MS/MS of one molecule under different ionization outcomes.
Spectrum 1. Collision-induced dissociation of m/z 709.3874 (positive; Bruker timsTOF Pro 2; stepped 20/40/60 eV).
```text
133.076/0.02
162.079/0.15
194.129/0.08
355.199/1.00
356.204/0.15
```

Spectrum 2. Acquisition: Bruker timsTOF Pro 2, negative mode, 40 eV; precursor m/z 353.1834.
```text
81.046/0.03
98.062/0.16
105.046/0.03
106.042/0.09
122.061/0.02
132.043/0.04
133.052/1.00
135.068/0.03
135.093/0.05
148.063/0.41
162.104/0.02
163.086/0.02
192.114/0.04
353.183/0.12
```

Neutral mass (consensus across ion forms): 354.1901 from 709.3874 as [2M+H]+; 354.1907 from 353.1834 as [M-H]-
- Give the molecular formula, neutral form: C17H22N8O
- Propose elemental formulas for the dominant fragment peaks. from the [M-H]- precursor, 148.063 C6H6N5-, 135.093 C8H11N2-, 133.052 C6H5N4-, 106.042 C5H4N3-, 98.062 C5H8NO-
- Top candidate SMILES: Cc1nnc2ccc(NCC3CCC(=O)N(C)C3c3cnn(C)c3)nn12
